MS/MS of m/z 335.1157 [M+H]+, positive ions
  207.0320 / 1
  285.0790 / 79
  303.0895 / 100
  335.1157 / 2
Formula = C17H19ClN2O3
Precursor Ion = C17H20ClN2O3+
Neutral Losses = CH4O (methanol) to 303.0895
Smiles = COC(=O)c1c(NC2CCCCC2)c2cccc(Cl)c2[nH]c1=O
Name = METHYL 8-CHLORO-4-(CYCLOHEXYLAMINO)-2-OXO-1,2-DIHYDROQUINOLINE-3-CARBOXYLATE
Instrument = Orbitrap ID-X
Collision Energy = NCE 30
